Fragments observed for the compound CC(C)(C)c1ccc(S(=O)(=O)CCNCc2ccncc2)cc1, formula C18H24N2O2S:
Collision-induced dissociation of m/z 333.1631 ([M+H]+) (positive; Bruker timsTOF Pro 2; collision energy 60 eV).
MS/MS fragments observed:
mz,intensity,formula
79.043,25,C5H5N+
80.051,90,C5H6N+
91.055,13,
92.051,45,C6H6N+
105.071,13,
106.066,39,C7H8N+
107.061,100,C6H7N2+
108.069,98,C6H8N2+
CCS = 189.4
